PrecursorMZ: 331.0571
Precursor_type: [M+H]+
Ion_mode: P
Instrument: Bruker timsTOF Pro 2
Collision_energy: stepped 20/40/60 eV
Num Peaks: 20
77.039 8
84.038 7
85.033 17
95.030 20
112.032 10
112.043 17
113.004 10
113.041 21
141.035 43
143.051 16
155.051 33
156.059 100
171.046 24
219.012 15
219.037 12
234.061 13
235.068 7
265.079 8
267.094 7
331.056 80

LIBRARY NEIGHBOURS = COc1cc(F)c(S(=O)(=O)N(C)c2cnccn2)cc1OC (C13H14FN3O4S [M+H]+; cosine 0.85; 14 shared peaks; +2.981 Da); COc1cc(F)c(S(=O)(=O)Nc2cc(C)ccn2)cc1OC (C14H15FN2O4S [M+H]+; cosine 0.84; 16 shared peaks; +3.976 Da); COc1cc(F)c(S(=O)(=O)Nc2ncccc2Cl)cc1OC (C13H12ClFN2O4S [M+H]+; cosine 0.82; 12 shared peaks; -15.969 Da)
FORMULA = C13H12F2N2O4S
FRAGMENTS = 156.059 C8H9FO2+, 155.051 C8H8FO2+, 141.035 C7H6FO2+
RDBE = 8
SMILES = COc1cc(F)c(S(=O)(=O)Nc2ccc(F)cn2)cc1OC
NAME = 2-fluoro-N-(5-fluoropyridin-2-yl)-4,5-dimethoxybenzene-1-sulfonamide
